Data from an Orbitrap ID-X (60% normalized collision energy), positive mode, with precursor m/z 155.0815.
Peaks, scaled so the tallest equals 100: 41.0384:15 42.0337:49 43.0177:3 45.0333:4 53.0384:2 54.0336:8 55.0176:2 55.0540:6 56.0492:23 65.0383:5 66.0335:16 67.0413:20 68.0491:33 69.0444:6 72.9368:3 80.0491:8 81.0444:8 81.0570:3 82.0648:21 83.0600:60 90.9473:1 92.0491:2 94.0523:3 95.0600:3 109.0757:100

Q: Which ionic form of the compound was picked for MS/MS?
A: [M+H]+
Q: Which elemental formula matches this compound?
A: C7H10N2O2
Q: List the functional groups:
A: carboxylic acid; pyrazole
Q: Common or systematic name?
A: 2-(5-methyl-1H-pyrazol-1-yl)propanoic acid
Q: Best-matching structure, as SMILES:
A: C(C)(C(=O)O)n1nccc1C
